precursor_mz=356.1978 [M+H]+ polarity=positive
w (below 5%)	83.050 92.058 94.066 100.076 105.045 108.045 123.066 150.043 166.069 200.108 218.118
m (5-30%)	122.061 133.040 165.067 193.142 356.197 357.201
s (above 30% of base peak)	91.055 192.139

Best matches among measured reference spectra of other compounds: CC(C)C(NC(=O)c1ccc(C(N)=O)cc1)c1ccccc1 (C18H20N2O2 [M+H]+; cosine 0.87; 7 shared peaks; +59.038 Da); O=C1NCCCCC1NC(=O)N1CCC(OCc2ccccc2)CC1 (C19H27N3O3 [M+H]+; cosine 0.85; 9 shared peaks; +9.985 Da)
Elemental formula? C20H25N3O3
Which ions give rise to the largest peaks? 192.139 C12H18NO+, 165.067 C8H9N2O2+, 133.040 C7H5N2O+, 122.061 C7H8NO+, 91.055 C7H7+
Precursor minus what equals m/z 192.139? C8H8N2O2
Inferred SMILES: COc1ccc(CNC(=O)N(Cc2ccccc2)CC2CCCO2)cn1
Which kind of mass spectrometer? Bruker timsTOF Pro 2
Collision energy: stepped 20/40/60 eV
CCS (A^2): 187.1
